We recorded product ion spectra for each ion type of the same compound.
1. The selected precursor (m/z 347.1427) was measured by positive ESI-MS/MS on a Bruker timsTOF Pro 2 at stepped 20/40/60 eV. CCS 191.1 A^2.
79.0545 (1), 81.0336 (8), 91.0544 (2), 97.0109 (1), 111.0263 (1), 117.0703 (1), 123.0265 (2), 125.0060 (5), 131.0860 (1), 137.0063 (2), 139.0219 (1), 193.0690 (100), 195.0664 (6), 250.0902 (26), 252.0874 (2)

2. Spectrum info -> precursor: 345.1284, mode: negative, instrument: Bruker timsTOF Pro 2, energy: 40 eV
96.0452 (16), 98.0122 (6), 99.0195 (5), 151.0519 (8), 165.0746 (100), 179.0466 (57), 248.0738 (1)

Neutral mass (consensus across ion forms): 346.1354 from 347.1427 as [M+H]+; 346.1357 from 345.1284 as [M-H]-
Q: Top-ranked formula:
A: C18H22N2O3S
Q: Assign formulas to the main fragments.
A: from the [M-H]- precursor, 179.0466 C8H7N2O3-; 165.0746 C10H13S-; 151.0519 C7H7N2O2-; 98.0122 C3H2N2O2-; 96.0452 C5H6NO-
Q: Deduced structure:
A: C1CCCCc2sc(C(=O)NCC(=O)NCc3ccco3)cc2C1
